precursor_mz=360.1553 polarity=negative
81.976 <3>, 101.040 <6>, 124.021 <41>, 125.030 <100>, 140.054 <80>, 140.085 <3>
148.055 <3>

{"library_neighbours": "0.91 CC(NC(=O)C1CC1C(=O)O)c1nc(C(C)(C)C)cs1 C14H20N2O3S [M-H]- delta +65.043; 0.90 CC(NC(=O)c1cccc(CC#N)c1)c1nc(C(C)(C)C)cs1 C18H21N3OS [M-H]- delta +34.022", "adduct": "[M-H]-", "neutral_mass": "361.1624", "candidate_formulas": "C19H24FN3OS (+0.5 ppm), C16H25F2N3O2S (-2.7 ppm), C13H29ClFN3O3S (+6.5 ppm); 64 CHNOPSFCl formulas within 10 ppm", "formula": "C19H24FN3OS", "precursor_ion": "C19H23FN3OS-", "smiles": "CC(NC(=O)N1CCc2cc(F)ccc2C1)c1nc(C(C)(C)C)cs1", "instrument": "Bruker timsTOF Pro 2", "collision_energy": "60 eV", "ccs": "196.4"}
